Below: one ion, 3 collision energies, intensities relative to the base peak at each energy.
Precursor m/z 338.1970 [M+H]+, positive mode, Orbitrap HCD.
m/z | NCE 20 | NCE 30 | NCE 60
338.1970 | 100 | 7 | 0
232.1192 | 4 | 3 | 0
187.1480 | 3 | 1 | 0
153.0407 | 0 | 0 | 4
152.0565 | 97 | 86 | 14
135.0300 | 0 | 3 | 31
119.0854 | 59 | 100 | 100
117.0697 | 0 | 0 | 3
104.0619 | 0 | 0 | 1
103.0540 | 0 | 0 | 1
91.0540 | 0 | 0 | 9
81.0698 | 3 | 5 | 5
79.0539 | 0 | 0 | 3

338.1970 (C19H24N5O+) dominates at low energy and 119.0854 (C9H11+) at high energy.
Which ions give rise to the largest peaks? 152.0565 C5H6N5O+, 135.0300 C5H3N4O+, 119.0854 C9H11+. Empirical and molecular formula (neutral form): C19H23N5O. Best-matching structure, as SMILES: Cc1ccc(C2(CNc3nc4[nH]ncc4c(=O)[nH]3)CCCC2)c(C)c1.
